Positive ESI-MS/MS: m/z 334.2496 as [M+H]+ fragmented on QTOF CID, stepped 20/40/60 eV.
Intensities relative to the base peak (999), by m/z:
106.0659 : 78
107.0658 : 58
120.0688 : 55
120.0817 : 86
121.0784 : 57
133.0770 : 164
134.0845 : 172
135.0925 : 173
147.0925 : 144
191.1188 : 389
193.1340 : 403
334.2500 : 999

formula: C19H31N3O2
groups: secondary amine; aniline nitrogen; pyridine; morpholine
smiles: CCOC1CC(NCc2ccc(N3CCOC(C)C3)nc2)C1(C)C
name: 3-ethoxy-2,2-dimethyl-N-{[6-(2-methylmorpholin-4-yl)pyridin-3-yl]methyl}cyclobutan-1-amine
